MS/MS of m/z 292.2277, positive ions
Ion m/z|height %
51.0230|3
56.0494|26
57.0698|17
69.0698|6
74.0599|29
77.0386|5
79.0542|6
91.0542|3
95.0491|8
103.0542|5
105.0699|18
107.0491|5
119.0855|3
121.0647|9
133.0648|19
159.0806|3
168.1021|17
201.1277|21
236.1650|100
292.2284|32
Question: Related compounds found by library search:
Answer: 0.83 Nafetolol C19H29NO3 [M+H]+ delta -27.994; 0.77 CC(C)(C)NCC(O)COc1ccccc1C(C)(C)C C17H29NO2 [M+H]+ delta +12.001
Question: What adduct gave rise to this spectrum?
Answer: [M+H]+
Question: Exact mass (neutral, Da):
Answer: 291.2198
Question: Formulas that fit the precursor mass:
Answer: C11H29N7S (-0.3 ppm), C15H30FNO3 (-1.9 ppm), C18H29NO2 (+2.0 ppm); 4 CHNOPSFCl formulas within 5 ppm
Question: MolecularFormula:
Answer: C18H29NO2
Question: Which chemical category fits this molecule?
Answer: Benzenoids > Phenol ethers
Question: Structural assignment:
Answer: CC(C)(C)NCC(O)COc1ccccc1C1CCCC1
Question: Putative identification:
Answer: penbutolol
Question: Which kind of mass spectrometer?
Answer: Orbitrap ID-X, MSn scans merged into one pseudo-MS2
Question: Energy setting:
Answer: merged NCE 20/30/40/60
